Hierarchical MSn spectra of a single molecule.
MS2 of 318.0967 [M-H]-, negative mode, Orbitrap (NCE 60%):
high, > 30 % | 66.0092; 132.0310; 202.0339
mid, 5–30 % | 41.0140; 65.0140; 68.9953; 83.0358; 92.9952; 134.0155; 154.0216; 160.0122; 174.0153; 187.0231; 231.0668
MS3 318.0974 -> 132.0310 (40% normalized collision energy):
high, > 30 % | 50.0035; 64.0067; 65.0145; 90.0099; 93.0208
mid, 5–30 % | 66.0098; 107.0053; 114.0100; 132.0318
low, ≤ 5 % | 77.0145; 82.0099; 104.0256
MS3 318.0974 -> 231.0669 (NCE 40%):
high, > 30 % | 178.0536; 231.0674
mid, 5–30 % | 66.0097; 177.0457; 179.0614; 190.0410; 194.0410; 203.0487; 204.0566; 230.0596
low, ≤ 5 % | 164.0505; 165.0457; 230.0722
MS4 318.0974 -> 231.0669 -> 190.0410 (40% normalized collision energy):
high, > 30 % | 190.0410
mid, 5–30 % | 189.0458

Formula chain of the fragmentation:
C15H11F3N5- -(C10H9F3)-> C5H2N5-
C15H11F3N5- -(CH4F3N)-> C14H7N4- -(C2H3N)-> C12H4N3-
Formula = C15H12F3N5
Name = N-({bicyclo[4.2.0]octa-1,3,5-trien-7-yl}methyl)-5-(trifluoromethyl)-[1,2,4]triazolo[1,5-a]pyrimidin-7-amine
Smiles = FC(F)(F)c1cc(NCC2Cc3ccccc32)n2ncnc2n1
